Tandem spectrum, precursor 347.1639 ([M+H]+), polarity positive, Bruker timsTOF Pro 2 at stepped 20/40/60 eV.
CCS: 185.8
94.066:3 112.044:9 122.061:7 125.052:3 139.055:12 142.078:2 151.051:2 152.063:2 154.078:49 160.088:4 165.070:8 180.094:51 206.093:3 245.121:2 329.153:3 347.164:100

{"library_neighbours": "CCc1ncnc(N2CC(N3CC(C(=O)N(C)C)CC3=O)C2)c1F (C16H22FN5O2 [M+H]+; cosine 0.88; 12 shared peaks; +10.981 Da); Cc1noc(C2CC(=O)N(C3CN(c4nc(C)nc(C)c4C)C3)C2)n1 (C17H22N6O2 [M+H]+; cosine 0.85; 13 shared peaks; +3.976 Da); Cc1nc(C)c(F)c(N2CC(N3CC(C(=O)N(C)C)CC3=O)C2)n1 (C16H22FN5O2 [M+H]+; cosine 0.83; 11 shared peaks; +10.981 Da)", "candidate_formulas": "C15H24ClFN4O2 (-1.6 ppm), C16H19FN6O2 (+3.7 ppm), C13H23ClF4N4 (+5.4 ppm), C17H27ClO5 (+5.6 ppm), C14H29F2O3PS (+6.7 ppm); 65 CHNOPSFCl formulas within 10 ppm", "formula": "C16H19FN6O2", "fragments": "329.153 C16H18FN6O+; 180.094 C9H11FN3+; 154.078 C7H9FN3+; 125.052 C6H6FN2+; 112.044 C5H5FN2+", "rdbe": "10", "name": "1-[1-(6-ethyl-5-fluoropyrimidin-4-yl)azetidin-3-yl]-4-(3-methyl-1,2,4-oxadiazol-5-yl)pyrrolidin-2-one", "smiles": "CCc1ncnc(N2CC(N3CC(c4nc(C)no4)CC3=O)C2)c1F"}
